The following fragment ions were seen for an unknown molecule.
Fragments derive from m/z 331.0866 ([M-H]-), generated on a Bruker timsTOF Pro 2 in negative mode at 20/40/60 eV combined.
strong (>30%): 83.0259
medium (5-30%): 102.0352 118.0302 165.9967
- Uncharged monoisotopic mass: 332.0943
- Parent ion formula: C15H15N4O3S-
- Loss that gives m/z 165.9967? C8H11N3O
- What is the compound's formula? C15H16N4O3S
- Degree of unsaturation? 10
- Report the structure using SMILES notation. Cc1nc(C2(NS(=O)(=O)c3ccc(C#N)cc3)CCCC2)no1
- Assigned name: 4-cyano-N-[1-(5-methyl-1,2,4-oxadiazol-3-yl)cyclopentyl]benzene-1-sulfonamide
